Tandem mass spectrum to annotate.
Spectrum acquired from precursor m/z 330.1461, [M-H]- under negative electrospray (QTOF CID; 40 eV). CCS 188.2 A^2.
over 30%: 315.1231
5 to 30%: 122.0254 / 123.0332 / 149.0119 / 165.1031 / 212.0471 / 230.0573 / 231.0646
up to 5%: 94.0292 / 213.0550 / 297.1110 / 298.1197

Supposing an [M-H]- ion, M works out to 330.1461 + 1.0073 = 331.1534 Da.
How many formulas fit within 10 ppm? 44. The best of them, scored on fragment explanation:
C17H21N3O4 +0.5 ppm, 100%
C11H22N7O3P +3.6 ppm, 96%
C10H18FN9O3 +5.2 ppm, 96%
C13H17N9O2 +8.6 ppm, 100%
Coverage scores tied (C17H21N3O4, C13H17N9O2); formula set to C17H21N3O4 (+0.5 ppm, RDBE 9).
Candidate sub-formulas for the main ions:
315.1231 C16H17N3O4-, loss of a methyl radical (CH3)
212.0471 C11H6N3O2-, loss of C6H14O2
149.0119 C7H3NO3-, loss of C10H17N2O
123.0332 C6H5NO2-, loss of C11H15N2O2
122.0254 C6H4NO2-, loss of C11H16N2O2
Each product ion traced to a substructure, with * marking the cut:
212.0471 *c1ccc(O)c(NC(=O)c2cnn(*)c2C)c1
149.0119 *Oc1ccc(O)c(NC(*)=O)c1
123.0332 *Nc1cc(O*)ccc1O
122.0254 *Nc1cc(O*)ccc1O
With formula C17H21N3O4, the structure that explains the spectrum is COc1ccc(O)c(NC(=O)c2cnn(C3CCOCC3)c2C)c1.
